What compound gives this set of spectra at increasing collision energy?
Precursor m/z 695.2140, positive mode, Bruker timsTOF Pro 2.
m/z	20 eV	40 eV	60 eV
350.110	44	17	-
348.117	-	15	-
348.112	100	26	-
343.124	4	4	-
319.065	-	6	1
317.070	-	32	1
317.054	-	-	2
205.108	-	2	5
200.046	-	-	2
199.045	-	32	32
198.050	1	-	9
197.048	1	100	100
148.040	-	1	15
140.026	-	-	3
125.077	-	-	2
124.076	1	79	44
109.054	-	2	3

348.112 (C17H19ClN3O3+) rules the low-energy spectrum, and 197.048 (C9H10ClN2O+) rules the high-energy one.
1. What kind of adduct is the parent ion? [2M+H]+
2. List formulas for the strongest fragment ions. 348.112 C17H19ClN3O3+; 197.048 C9H10ClN2O+; 148.040 C8H6NO2+; 124.076 C7H10NO+
3. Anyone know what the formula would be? C17H18ClN3O3
4. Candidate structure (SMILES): CNC(=O)c1ccc(Cl)c(NCC(=O)Nc2ccccc2OC)c1
